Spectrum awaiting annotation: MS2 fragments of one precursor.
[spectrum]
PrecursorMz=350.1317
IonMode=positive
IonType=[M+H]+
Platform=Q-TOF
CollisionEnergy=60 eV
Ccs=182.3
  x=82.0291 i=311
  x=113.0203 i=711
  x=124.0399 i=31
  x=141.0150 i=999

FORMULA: C17H17F2N3O3
SMILES: O=C(c1ccc(F)cc1F)N1CCN(C(=O)c2c(C)noc2C)CC1
